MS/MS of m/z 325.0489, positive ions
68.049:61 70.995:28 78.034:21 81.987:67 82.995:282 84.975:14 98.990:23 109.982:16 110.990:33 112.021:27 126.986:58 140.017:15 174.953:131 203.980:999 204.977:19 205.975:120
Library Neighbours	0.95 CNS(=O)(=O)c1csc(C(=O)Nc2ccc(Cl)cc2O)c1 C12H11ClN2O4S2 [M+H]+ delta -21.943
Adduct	[M+H]+
Neutral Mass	324.0414
Formula	C11H14F2N2O3S2
Fragments	203.980 C6H6NO3S2+, 174.953 C5H3O3S2+, 82.995 C4H3S+, 81.987 C4H2S+, 68.049 C4H6N+
Groups	amide; sulfonamide; thiophene
Smiles	CNS(=O)(=O)c1csc(C(=O)N(CC(F)F)C2CC2)c1
Instrument	Bruker timsTOF Pro 2
Collision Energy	20/40/60 eV combined
Ccs	167.7
